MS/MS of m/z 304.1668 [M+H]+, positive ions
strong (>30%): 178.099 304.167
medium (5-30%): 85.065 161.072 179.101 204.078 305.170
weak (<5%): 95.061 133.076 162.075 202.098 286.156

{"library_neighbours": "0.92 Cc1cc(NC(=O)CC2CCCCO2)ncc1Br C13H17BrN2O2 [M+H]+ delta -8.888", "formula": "C16H21N3O3", "groups": "amide, lactam, pyridine", "smiles": "O=C(CC1CCCCO1)Nc1ccc(N2CCCC2=O)cn1", "instrument": "Bruker timsTOF Pro 2", "collision_energy": "stepped 20/40/60 eV"}
